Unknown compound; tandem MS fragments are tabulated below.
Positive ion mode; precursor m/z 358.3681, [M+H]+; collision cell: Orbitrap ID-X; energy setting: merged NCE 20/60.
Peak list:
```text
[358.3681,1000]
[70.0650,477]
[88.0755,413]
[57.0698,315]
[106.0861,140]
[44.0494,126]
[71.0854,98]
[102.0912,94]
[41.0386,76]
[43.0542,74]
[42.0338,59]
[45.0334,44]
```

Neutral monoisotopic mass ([M+H]+): 358.3681 - 1.0073 = 357.3608 Da
At 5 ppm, C22H47NO2 stands as the lone formula (error +0.4 ppm, RDBE 0).
Product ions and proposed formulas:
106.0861 C4H12NO2+, loss of C18H36
88.0755 C4H10NO+, loss of C18H38O
70.0650 C4H8N+, loss of C18H40O2
57.0698 C4H9+, loss of C18H39NO2; butyl cation
44.0494 C2H6N+, loss of C20H42O2
Here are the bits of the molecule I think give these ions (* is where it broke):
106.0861 *N(CCO)CCO
57.0698 *CCCC
Record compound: Stearyldiethanolamine [C22H47NO2] C(CO)N(CCO)CCCCCCCCCCCCCCCCCC
